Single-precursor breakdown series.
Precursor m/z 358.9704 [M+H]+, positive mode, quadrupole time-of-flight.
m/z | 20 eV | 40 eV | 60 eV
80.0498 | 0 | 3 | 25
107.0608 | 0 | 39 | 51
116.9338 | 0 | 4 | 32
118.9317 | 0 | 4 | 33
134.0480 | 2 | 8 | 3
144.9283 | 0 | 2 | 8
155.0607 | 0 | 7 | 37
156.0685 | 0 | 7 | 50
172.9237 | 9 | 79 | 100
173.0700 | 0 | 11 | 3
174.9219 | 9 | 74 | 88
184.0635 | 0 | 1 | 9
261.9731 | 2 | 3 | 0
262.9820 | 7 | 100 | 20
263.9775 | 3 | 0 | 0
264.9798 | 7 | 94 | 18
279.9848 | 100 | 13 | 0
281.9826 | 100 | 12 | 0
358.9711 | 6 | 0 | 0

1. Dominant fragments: 279.9848 C11H9BrN2O2+, 262.9820 C11H8BrN2O+, 173.0700 C10H9N2O+, 172.9237 C5H2BrO2+, 156.0685 C10H8N2+, 155.0607 C10H7N2+, 116.9338 C3H2Br+, 107.0608 C6H7N2+
2. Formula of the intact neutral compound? C12H11BrN2O4S
3. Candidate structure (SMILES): c1cc(Br)oc1C(=O)Nc1ccccc1NS(C)(=O)=O
4. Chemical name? 5-bromo-N-(2-methanesulfonamidophenyl)furan-2-carboxamide
